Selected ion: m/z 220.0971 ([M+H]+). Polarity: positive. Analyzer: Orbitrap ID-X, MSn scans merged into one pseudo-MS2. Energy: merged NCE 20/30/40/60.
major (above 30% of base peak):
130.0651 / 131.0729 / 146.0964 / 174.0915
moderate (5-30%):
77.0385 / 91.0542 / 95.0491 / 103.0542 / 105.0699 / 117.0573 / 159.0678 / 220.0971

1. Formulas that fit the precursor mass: C12H13NO3 (+1.3 ppm), C10H15F2NS (+2.3 ppm), C9H14FNO4 (-3.9 ppm)
2. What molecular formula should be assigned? C12H13NO3
3. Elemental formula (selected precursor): C12H14NO3+
4. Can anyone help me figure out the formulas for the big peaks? 174.0915 C11H12NO+, 146.0964 C10H12N+, 131.0729 C9H9N+, 130.0651 C9H8N+, 103.0542 C8H7+
5. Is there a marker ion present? 77.0385 = phenyl
6. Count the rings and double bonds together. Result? 7
7. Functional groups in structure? carboxylic acid, lactam, benzene ring
8. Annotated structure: CN1C(=O)CC(C)(C(=O)O)c2ccccc21
